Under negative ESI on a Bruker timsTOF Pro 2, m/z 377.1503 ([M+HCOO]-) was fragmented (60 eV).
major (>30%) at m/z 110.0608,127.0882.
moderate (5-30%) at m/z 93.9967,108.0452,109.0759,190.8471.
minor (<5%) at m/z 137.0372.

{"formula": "C13H24N4O4S", "smiles": "N(C(=O)NC1CCN(S(C)(=O)=O)CC1)C1CCCCNC1=O"}
